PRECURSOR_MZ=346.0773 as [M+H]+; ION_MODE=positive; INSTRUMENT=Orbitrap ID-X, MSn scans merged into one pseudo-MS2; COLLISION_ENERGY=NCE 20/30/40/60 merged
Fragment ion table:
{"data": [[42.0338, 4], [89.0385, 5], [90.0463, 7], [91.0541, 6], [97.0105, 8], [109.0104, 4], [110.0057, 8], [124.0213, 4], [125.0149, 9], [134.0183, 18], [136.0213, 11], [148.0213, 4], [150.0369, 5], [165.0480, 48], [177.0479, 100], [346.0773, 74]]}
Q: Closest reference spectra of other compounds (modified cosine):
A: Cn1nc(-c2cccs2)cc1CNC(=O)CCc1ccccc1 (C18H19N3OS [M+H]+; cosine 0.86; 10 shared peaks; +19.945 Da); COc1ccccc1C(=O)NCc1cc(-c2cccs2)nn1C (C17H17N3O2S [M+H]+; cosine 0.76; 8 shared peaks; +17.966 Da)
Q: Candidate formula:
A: C17H16ClN3OS
Q: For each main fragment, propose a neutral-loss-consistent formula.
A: 177.0479 C9H9N2S+, 165.0480 C8H9N2S+, 125.0149 C7H6Cl+
Q: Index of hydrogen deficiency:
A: 11
Q: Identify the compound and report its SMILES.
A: Cn1nc(-c2cccs2)cc1CNC(=O)Cc1ccccc1Cl
